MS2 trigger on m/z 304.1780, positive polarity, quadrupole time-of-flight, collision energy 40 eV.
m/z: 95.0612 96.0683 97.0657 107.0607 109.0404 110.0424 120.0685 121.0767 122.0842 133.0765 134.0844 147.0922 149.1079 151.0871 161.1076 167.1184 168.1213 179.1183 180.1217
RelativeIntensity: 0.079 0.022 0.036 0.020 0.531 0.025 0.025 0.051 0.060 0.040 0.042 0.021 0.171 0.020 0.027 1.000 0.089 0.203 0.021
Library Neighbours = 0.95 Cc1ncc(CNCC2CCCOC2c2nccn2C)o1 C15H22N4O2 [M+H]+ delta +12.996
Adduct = [M+H]+
Neutral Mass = 303.1695
Formula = C15H21N5O2
Fragments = 179.1183 C10H15N2O+; 167.1184 C9H15N2O+; 149.1079 C9H13N2+; 109.0404 C5H5N2O+; 95.0612 C5H7N2+
Smiles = O=C(NCC1CCCOC1c1nccn1C)c1c[nH]c(C)n1
